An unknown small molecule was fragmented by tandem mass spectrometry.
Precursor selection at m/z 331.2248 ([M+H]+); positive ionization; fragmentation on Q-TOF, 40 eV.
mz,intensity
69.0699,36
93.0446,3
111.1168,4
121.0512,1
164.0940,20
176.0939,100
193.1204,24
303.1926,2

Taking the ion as [M+H]+, the neutral mass is 331.2248 - 1.0073 = 330.2175 Da.
There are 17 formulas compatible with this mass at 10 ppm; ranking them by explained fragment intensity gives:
C17H26N6O +2.2 ppm, 100%
C14H27FN6O2 -1.3 ppm, 99%
C15H31N4O2P -2.8 ppm, 99%
C16H31ClN4O -3.4 ppm, 98%
The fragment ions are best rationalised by C17H26N6O (delta +2.2 ppm, RDBE 8).
Peak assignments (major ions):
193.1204 C8H13N6+, loss of C9H14O
176.0939 C8H10N5+, loss of C9H17NO
164.0940 C7H10N5+, loss of C10H17NO
111.1168 C8H15+, loss of C9H12N6O
69.0699 C5H9+, loss of C12H18N6O
Cleaved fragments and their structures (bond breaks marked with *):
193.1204 *NCc1nnc2ccc(N(C)C)nn12
176.0939 *Cc1nnc2ccc(N(C)C)nn12
164.0940 *c1nnc2ccc(N(C)C)nn12
111.1168 *C1(CC(C)C)CCC1
Result: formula C17H26N6O, SMILES CC(C)CC1(C(=O)NCc2nnc3ccc(N(C)C)nn23)CCC1
